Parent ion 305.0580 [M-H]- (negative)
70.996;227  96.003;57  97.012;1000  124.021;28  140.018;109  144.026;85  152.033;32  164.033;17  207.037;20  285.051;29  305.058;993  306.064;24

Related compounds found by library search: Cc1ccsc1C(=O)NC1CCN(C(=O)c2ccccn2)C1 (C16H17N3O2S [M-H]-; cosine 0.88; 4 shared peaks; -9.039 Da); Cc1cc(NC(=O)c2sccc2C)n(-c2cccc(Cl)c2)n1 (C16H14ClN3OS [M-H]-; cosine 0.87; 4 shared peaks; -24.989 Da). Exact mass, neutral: 306.0650. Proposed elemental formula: C12H13F3N2O2S. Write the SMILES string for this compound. Cc1ccsc1C(=O)NC1CC(=O)N(CC(F)(F)F)C1. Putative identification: 3-methyl-N-[5-oxo-1-(2,2,2-trifluoroethyl)pyrrolidin-3-yl]thiophene-2-carboxamide. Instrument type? Bruker timsTOF Pro 2. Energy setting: stepped 20/40/60 eV. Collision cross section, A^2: 165.8.
